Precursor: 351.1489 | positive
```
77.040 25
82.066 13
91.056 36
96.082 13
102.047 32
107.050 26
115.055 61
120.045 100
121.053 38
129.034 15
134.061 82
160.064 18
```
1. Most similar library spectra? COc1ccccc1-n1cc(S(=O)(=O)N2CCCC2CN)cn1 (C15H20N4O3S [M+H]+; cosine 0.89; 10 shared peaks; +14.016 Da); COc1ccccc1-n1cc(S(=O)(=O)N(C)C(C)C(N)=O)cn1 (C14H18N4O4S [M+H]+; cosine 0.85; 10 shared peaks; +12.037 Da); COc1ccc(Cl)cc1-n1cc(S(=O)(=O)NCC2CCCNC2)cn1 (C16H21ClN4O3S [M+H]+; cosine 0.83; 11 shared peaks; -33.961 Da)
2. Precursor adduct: [M+H]+
3. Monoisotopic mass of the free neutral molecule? 350.1413
4. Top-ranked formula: C16H22N4O3S
5. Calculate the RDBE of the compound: 8
6. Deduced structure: COc1ccccc1-n1cc(S(=O)(=O)NCC2CCCNC2)cn1
7. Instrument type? Bruker timsTOF Pro 2
8. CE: 60 eV
9. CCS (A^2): 188.9
